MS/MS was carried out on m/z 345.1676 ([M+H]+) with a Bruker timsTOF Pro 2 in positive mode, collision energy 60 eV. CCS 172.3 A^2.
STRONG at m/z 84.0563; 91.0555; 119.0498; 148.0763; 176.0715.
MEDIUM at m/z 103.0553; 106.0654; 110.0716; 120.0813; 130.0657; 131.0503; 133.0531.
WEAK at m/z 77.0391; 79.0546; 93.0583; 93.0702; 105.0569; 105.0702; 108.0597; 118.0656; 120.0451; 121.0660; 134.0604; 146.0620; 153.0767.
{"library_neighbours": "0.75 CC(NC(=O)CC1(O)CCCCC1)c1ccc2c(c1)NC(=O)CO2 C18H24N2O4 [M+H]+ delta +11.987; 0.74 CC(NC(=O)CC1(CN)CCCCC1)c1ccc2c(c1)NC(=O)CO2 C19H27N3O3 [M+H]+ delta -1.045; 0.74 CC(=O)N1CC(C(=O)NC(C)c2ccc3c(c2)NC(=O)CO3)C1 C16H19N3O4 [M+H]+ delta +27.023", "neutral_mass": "344.1597", "candidate_formulas": "C16H20N6O3 (+1.8 ppm), C13H27ClF2N4S (-2.8 ppm), C12H24F3N4O2P (+4.1 ppm), C11H21ClN10O (+4.3 ppm), C11H26F2N6S2 (-7.3 ppm); 58 CHNOPSFCl formulas within 10 ppm", "formula": "C16H20N6O3", "precursor_ion": "C16H21N6O3+", "diagnostic_ions": "91.0555 = benzyl/tropylium", "rdbe": "10", "smiles": "CC(NC(=O)NC(C)c1nncn1C)c1ccc2c(c1)NC(=O)CO2", "name": "3-[1-(4-methyl-4H-1,2,4-triazol-3-yl)ethyl]-1-[1-(3-oxo-3,4-dihydro-2H-1,4-benzoxazin-6-yl)ethyl]urea"}
